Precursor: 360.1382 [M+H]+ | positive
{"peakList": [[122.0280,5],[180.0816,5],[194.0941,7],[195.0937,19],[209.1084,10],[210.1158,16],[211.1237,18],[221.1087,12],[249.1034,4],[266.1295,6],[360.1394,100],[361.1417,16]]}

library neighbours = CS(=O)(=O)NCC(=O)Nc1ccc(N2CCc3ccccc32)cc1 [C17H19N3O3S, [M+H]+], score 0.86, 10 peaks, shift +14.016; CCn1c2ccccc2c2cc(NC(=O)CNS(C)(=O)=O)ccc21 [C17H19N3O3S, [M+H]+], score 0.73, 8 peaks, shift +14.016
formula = C18H21N3O3S
fragments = 221.1087 C15H13N2+, 211.1237 C14H15N2+, 209.1084 C14H13N2+
smiles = CC(NS(C)(=O)=O)C(=O)Nc1ccc(N2CCc3ccccc32)cc1
instrument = Bruker timsTOF Pro 2
collision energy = stepped 20/40/60 eV
ccs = 192.0
